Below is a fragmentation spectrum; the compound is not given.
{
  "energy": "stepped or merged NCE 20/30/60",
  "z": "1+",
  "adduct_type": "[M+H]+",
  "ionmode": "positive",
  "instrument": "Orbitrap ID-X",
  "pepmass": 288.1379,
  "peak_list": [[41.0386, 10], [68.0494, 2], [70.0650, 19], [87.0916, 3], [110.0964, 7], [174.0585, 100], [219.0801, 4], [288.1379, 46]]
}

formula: C12H21N3O3S
smiles: O=C(C1CCCN1S(=O)(=O)C1CC1)N1CCNCC1
